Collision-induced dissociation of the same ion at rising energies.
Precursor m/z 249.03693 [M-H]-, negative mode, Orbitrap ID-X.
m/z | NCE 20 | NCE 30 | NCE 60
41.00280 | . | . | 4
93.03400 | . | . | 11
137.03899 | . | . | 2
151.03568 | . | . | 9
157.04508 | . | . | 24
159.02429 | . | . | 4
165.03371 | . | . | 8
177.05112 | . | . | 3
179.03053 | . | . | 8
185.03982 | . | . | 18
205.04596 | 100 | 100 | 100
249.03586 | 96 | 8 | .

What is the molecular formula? C13H8F2O3
Assigned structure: Oc1ccc(-c2ccc(F)cc2F)cc1C(=O)O
What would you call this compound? diflunisal
